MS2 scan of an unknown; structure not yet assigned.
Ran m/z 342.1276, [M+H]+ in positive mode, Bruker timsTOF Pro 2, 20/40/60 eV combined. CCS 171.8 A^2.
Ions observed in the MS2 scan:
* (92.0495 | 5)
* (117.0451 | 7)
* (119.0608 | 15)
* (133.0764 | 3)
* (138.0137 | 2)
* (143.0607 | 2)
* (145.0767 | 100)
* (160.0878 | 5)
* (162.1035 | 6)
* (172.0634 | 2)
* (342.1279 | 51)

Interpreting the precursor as [M+H]+ gives M = 342.1276 - 1.0073, i.e. 341.1203 Da.
Tolerance 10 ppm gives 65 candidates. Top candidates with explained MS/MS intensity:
C11H19N9S2 -0.5 ppm, 100%
C16H13F2N7 +0.8 ppm, 100%
C18H19N3O2S +1.5 ppm, 100%
C10H15N9O5 +2.1 ppm, 100%
Explained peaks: C18H19N3O2S ties C11H19N9S2. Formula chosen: C18H19N3O2S (+1.5 ppm, RDBE 11).
Subformula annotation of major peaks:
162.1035 C9H12N3+, loss of C9H8O2S
160.0878 C9H10N3+, loss of C9H10O2S
145.0767 C9H9N2+, loss of C9H11NO2S
119.0608 C7H7N2+, loss of C11H13NO2S
117.0451 C7H5N2+, loss of C11H15NO2S
Substructures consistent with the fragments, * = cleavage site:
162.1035 *NCc1cn2c(C)cccc2n1
160.0878 *NCc1cn2c(C)cccc2n1
145.0767 *Cc1cn2c(C)cccc2n1
119.0608 *c1cn2c(*)cccc2n1
All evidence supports C18H19N3O2S with the connectivity c1ccc2nc(CNC(=O)CSc3cccc(OC)c3)cn2c1C.
